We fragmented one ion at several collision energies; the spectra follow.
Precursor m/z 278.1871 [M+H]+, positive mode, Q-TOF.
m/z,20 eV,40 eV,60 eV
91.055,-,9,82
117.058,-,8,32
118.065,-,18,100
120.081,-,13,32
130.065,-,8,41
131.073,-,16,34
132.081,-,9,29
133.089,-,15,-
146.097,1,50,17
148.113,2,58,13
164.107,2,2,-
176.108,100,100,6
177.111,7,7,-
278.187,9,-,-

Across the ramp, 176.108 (C11H14NO+) is the base peak at the low end and 118.065 (C8H8N+) at the high end.
fragments: 176.108 C11H14NO+, 148.113 C10H14N+, 146.097 C10H12N+, 133.089 C9H11N+, 132.081 C9H10N+, 131.073 C9H9N+, 130.065 C9H8N+, 120.081 C8H10N+
formula: C15H23N3O2
smiles: CC(N)C(=O)N(C)Cc1ccccc1N1CCOCC1
name: (2S)-2-amino-N-methyl-N-{[2-(morpholin-4-yl)phenyl]methyl}propanamide
